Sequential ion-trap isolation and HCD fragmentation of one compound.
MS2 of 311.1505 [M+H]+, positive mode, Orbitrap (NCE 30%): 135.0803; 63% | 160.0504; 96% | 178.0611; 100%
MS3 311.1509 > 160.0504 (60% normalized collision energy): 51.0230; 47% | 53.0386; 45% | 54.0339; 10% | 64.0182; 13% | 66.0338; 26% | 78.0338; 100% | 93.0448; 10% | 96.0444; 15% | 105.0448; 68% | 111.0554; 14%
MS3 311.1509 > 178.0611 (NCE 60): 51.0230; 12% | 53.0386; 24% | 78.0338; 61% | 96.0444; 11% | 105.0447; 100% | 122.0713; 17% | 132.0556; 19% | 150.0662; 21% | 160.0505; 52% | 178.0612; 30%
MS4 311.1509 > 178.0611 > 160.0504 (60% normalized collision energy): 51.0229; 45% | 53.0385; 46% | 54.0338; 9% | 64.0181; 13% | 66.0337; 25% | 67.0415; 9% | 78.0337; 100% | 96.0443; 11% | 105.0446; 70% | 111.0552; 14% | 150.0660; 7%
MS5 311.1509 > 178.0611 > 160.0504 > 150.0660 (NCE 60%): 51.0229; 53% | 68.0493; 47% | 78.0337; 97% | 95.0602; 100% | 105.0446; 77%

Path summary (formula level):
C17H19N4O2+ -(C9H13NO)-> C8H6N3O+
What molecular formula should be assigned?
C17H18N4O2
Deduced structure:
c1c(C)cc(CNC(=O)c2cnn3ccc(C)nc23)cc1OC
